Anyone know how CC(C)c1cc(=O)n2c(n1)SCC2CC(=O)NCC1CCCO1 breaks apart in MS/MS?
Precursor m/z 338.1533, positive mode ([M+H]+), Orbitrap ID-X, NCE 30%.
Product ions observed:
abundant (30-100%)	168.1021 [C9H14NO2+]; 237.0696 [C11H13N2O2S+]
less abundant (5-30%)	209.0747 [C10H13N2OS+]
low abundance (0-5%)	84.0443 [C4H6NO+]; 85.0647 [C5H9O+]; 338.1526 [C16H24N3O3S+]
